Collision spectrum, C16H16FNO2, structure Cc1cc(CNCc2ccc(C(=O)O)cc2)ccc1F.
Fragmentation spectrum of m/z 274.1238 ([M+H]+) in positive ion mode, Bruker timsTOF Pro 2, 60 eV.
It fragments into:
77.0387 100 C6H5+
95.0291 7 C6H4F+
97.0450 17 C6H6F+
101.0383 9 C8H5+
102.0465 5 C8H6+
103.0545 51 C8H7+
121.0451 6 C8H6F+
123.0607 98 C8H8F+
CCS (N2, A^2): 170.8
